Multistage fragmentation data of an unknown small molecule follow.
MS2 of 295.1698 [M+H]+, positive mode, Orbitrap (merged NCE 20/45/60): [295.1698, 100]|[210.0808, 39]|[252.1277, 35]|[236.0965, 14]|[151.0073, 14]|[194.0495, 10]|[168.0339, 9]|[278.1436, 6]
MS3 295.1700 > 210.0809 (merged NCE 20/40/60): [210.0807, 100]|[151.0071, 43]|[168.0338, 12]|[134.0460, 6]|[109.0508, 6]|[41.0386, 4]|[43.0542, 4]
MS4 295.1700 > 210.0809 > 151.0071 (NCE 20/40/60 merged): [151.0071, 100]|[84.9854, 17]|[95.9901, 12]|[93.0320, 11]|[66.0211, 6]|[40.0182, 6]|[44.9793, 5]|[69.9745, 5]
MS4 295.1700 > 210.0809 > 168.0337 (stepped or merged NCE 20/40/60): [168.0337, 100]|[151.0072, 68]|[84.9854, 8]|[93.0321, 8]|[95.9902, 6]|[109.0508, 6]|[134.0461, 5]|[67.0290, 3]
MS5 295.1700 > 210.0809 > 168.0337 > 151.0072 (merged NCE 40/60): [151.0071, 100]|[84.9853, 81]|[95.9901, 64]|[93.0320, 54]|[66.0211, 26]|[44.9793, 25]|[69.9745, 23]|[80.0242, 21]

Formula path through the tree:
C13H23N6S+ -(C5H11N)-> C8H12N5S+ -(C3H9N)-> C5H3N4S+
C13H23N6S+ -(C5H11N)-> C8H12N5S+ -(C3H6)-> C5H6N5S+ -(H3N)-> C5H3N4S+
{"formula": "C13H22N6S", "smiles": "n1c(SCCC)nc(NCCC)c2cnn(CCN)c12"}
